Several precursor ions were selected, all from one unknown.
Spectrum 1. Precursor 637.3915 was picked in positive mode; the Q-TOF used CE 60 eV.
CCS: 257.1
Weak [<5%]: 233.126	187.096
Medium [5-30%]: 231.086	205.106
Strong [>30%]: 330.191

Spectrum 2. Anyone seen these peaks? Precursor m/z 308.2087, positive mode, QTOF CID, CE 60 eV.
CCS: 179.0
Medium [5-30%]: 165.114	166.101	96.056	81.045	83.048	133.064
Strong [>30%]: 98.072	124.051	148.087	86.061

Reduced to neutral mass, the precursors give 307.2011 from 637.3915 as [2M+Na]+; 307.2014 from 308.2087 as [M+H]+.
1. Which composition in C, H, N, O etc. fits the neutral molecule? C15H25N5O2
2. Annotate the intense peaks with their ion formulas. from the [2M+Na]+ precursor, 330.191 C15H25N5NaO2+, 231.086 C9H12N4NaO2+, 205.106 C8H14N4NaO+
3. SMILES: Cn1ccc(NC(=O)CCCNC(=O)NC2CCCCC2)n1
